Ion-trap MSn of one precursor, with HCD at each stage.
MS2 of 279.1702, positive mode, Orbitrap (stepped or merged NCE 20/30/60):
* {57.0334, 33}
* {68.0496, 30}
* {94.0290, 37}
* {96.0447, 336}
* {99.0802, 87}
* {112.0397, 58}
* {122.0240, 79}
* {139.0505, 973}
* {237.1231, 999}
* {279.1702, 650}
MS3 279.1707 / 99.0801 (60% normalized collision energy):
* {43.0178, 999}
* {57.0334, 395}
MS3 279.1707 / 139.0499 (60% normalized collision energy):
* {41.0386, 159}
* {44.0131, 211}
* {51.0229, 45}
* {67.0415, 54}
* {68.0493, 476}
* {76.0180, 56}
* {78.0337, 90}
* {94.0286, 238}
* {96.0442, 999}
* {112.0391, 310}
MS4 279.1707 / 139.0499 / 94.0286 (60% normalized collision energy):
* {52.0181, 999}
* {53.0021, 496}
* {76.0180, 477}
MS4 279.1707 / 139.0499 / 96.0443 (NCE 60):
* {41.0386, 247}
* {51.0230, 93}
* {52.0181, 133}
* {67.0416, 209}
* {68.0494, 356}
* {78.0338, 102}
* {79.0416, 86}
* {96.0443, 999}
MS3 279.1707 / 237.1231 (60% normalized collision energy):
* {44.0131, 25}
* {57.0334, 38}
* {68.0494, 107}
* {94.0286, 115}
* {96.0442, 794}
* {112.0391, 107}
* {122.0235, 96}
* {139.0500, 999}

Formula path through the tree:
C15H23N2O3+, minus C9H12N2O2 gives C6H11O+
C15H23N2O3+, minus C9H16O gives C6H7N2O2+, minus CH3NO gives C5H4NO+
C15H23N2O3+, minus C9H16O gives C6H7N2O2+, minus CHNO gives C5H6NO+
C15H23N2O3+, minus C3H6 gives C12H17N2O3+
1. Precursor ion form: [M+H]+
2. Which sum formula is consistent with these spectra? C15H22N2O3
3. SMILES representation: CC(C)Oc1cncc(C(=O)NC2(C)CCCOC2)c1
